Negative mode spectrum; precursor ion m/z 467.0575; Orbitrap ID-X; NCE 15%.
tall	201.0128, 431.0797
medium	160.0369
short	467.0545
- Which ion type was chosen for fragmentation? [M+Cl]-
- Losses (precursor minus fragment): ClH (hydrogen chloride) to 431.0797
- Which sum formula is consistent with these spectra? C17H16F4N4O3S
- Proposed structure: C(CN1c2cc(F)ccc2N(C)S1(=O)=O)NC(=O)Nc1ccccc1C(F)(F)F
